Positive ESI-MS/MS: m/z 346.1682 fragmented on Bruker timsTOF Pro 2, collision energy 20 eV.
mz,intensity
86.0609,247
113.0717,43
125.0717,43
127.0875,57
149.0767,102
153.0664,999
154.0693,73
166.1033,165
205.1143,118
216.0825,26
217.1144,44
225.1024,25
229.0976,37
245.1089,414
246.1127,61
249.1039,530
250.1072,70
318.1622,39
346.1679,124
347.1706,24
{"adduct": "[M+H]+", "formula": "C17H20FN5O2", "smiles": "CN(C)C(=O)Cn1cc(C(=O)N2CCCC2c2cccc(F)c2)nn1"}
